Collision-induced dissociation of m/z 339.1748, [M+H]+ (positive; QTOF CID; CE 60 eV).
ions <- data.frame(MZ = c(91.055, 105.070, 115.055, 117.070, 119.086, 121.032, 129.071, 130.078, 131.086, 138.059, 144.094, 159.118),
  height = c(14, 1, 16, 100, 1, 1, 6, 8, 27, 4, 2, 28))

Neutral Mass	338.1664
Formula	C17H26N2O3S
Fragments	159.118 C12H15+, 131.086 C10H11+, 117.070 C9H9+, 115.055 C9H7+, 91.055 C7H7+
Groups	sulfone; urea; benzene ring
Smiles	CCS(=O)(=O)CCNC(=O)NC(C)c1ccc2c(c1)CCCC2
